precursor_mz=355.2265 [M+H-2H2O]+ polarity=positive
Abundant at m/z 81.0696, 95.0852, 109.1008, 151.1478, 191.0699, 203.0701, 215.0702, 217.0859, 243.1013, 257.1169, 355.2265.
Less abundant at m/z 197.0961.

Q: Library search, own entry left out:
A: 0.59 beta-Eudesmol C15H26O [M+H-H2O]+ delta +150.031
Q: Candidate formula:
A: C23H34O5
Q: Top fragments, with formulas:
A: 243.1013 C15H15O3+; 217.0859 C13H13O3+; 215.0702 C13H11O3+; 203.0701 C12H11O3+; 191.0699 C11H11O3+; 151.1478 C11H19+; 109.1008 C8H13+; 95.0852 C7H11+
Q: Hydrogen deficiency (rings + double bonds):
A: 7
Q: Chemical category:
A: Benzenoids > Benzene and substituted derivatives > Phenoxyacetic acid derivatives
Q: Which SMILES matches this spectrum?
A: CCCCCC(O)CCC1C(O)CC2Cc3c(cccc3OCC(=O)O)CC21
Q: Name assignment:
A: Treprostinil
Q: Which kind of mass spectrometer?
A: Orbitrap ID-X
Q: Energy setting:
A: NCE 20
